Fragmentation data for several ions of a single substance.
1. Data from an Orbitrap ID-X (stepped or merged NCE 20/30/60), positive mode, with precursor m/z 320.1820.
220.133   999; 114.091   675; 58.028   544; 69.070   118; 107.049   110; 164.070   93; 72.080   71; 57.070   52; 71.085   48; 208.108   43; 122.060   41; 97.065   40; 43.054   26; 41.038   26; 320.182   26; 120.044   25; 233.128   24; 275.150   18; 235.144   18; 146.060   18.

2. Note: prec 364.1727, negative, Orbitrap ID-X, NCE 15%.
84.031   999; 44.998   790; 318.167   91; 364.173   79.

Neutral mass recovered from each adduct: 319.1747 from 320.1820 as [M+H]+; 319.1745 from 364.1727 as [M+HCOO]-.
Formula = C14H21N7O2
Fragments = from the [M+H]+ precursor, 220.133 C13H18NO2+, 164.070 C9H10NO2+, 114.091 C6H12NO+, 107.049 C7H7O+, 58.028 C2H4NO+
Smiles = CC(C)(C)NC(=O)COc1ccc(CNn2nnnc2N)cc1
